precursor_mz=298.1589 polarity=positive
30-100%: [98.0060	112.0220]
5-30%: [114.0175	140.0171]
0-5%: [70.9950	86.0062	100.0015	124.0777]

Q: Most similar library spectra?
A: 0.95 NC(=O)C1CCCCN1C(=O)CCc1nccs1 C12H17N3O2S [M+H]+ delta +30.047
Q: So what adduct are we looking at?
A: [M+H]+
Q: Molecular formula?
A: C14H23N3O2S
Q: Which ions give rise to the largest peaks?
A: 140.0171 C6H6NOS+, 112.0220 C5H6NS+, 98.0060 C4H4NS+
Q: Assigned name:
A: 1-[4-(2-hydroxybutyl)piperazin-1-yl]-3-(1,3-thiazol-2-yl)propan-1-one
Q: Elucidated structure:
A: c1(CCC(=O)N2CCN(CC(O)CC)CC2)nccs1
Q: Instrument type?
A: Bruker timsTOF Pro 2
Q: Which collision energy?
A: 60 eV
Q: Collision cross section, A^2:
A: 171.3
